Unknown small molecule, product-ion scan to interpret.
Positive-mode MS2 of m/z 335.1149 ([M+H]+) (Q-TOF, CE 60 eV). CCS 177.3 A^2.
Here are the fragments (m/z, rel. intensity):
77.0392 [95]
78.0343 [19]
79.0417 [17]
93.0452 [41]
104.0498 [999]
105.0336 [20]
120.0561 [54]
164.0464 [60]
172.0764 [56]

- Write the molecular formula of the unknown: C18H14N4O3
- What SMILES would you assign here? Cc1oc(-c2ccccc2)nc1Cn1c(-c2cccnc2)noc1=O
